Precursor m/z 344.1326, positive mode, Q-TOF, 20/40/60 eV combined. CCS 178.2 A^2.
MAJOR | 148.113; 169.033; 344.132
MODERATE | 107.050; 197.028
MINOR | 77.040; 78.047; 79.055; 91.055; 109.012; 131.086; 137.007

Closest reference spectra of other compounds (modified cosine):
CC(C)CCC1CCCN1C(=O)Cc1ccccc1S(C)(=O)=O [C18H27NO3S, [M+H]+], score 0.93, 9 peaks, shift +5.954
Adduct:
[M+H]+
Formulas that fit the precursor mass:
C19H21NO3S (+3.2 ppm), C10H21N3O10 (+7.7 ppm), C10H20F2N5O4P (+9.4 ppm); 58 CHNOPSFCl formulas within 10 ppm
Formula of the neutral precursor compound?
C19H21NO3S
Write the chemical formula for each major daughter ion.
197.028 C9H9O3S+; 169.033 C8H9O2S+; 148.113 C10H14N+
Which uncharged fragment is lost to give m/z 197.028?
C10H13N
Which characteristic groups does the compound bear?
amide; sulfone; benzene ring
Putative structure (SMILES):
CC1Cc2ccccc2CN1C(=O)Cc1ccccc1S(C)(=O)=O
